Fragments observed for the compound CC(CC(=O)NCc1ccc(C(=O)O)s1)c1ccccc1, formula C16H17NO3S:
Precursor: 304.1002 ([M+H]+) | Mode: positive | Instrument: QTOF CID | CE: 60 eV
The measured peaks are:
+++, over 30%: 85.0109 [C4H5S+]; 97.0110 [C5H5S+]; 105.0704 [C8H9+]; 113.0059 [C5H5OS+]; 141.0011 [C6H5O2S+] | ++, 5 to 30%: 77.0387 [C6H5+]; 79.0542 [C6H7+]; 91.0540 [C7H7+]
CCS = 172.6
